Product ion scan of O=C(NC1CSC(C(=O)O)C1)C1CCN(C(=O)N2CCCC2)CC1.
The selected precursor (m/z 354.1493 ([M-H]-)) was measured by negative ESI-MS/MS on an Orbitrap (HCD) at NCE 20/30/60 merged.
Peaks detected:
+++ [30-100%]: 41.998 [CNO-], 58.996 [C2H3S-], 310.159 [C15H24N3O2S-], 354.149 [C16H24N3O4S-]. ++ [5-30%]: 74.006 [C2H4NS-], 110.061 [C6H8NO-], 113.072 [C5H9N2O-], 181.134 [C10H17N2O-], 196.079 [C10H14NOS-], 224.140 [C11H18N3O2-], 264.171 [C14H22N3O2-].
